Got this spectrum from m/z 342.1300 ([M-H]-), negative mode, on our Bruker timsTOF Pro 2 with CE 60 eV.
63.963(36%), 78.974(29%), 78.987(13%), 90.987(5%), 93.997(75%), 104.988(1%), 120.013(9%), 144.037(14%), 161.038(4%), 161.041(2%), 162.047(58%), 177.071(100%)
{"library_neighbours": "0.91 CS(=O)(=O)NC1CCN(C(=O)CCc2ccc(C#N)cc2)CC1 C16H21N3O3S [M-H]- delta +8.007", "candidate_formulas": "C15H22FN3O3S (+2.0 ppm), C11H21F3N5O2P (-3.6 ppm), C13H22ClN7S (+7.8 ppm), C20H22FNOS (-9.7 ppm); 60 CHNOPSFCl formulas within 10 ppm", "formula": "C15H22FN3O3S", "fragments": "161.038 C5H9N2O2S-, 144.037 C5H8N2OS-, 120.013 C3H6NO2S-, 93.997 CH4NO2S-, 90.987 C2H3O2S-, 78.987 CH3O2S-, 78.974 HNO2S-, 63.963 O2S-", "smiles": "Cc1cc(CNC(=O)N2CCC(NS(C)(=O)=O)CC2)ccc1F"}
